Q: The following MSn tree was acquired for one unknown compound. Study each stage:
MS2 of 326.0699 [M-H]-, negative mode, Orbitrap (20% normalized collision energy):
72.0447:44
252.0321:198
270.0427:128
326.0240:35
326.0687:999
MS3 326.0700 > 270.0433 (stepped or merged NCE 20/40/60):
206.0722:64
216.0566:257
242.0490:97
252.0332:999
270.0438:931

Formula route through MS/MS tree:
C17H13ClN3O2- -(C3H4O)-> C14H9ClN3O-
Q: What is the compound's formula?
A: C17H14ClN3O2
Q: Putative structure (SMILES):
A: CCC(=O)Nc1ccccc1-c1nc2cc(Cl)ccc2[nH]c1=O
